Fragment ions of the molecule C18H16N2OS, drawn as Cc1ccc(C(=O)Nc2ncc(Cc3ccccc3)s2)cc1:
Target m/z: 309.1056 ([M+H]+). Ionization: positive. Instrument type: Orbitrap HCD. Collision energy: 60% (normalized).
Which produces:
119.0598	22
119.0490	100	C8H7O+
109.0646	13
91.0540	26	C7H7+
65.0384	2
